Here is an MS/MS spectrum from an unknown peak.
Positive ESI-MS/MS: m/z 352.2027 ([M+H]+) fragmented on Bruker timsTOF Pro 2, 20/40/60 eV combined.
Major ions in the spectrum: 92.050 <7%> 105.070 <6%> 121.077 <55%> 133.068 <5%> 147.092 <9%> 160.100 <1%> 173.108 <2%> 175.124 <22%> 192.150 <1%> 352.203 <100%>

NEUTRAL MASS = 351.1947
PRECURSOR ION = C21H26N3O2+
FRAGMENTS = 175.124 C11H15N2+; 147.092 C9H11N2+; 121.077 C7H9N2+; 105.070 C8H9+; 92.050 C6H6N+
FORMULA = C21H25N3O2
RDBE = 11
GROUPS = amide, benzene ring, pyridine, piperidine
SMILES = Cc1ccc(N2CCC(NC(=O)C3COc4ccccc4C3)CC2)nc1
